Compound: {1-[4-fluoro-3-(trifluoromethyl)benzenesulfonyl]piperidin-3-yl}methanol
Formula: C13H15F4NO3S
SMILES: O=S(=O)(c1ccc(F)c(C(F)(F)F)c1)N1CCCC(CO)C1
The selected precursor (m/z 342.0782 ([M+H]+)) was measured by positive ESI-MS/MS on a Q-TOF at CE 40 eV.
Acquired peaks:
68.050, int 7.2;
69.057, int 3.8;
69.070, int 5.2;
72.045, int 6.2;
79.054, int 2.7;
82.066, int 9.2;
84.081, int 4.7;
96.082, int 7.8;
97.088, int 6.3;
115.100, int 3.4;
163.017, int 97.4;
191.023, int 59.8;
226.979, int 100.0;
228.975, int 5.2;
270.020, int 22.4;
324.068, int 4.7
Collision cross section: 166.1
